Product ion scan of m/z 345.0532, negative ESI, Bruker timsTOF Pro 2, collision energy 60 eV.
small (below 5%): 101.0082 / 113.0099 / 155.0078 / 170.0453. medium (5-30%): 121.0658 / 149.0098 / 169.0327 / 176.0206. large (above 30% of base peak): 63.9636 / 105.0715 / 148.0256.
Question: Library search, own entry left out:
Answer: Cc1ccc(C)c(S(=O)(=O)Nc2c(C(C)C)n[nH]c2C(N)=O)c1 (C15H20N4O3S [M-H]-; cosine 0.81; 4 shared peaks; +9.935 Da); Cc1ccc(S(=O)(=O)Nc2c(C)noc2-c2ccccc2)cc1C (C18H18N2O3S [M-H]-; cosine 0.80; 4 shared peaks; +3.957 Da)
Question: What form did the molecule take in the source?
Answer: [M-H]-
Question: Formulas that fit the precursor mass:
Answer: C22H9F3O (-0.2 ppm), C14H13F3N2O3S (+1.7 ppm), C11H12ClFN6O4 (+3.5 ppm); 124 CHNOPSFCl formulas within 10 ppm
Question: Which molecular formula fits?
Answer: C14H13F3N2O3S
Question: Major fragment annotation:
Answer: 169.0327 C8H9O2S-; 105.0715 C8H9-; 63.9636 O2S-
Question: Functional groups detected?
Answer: sulfonamide, benzene ring, pyridine, trifluoromethyl
Question: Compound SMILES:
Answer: Cc1ccc(C)c(S(=O)(=O)Nc2cc(C(F)(F)F)c[nH]c2=O)c1
Question: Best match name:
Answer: 2,5-dimethyl-N-[2-oxo-5-(trifluoromethyl)-1,2-dihydropyridin-3-yl]benzene-1-sulfonamide
